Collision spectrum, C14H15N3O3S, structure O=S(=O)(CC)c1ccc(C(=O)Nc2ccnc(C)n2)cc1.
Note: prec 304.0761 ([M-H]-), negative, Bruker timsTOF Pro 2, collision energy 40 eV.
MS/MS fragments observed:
76.0318:25[C6H4-] 93.0017:47[C2H5O2S-] 134.0363:68[C6H4N3O-] 139.9941:235 169.0334:138[C8H9O2S-] 211.0752:999 304.0757:28[C14H14N3O3S-]
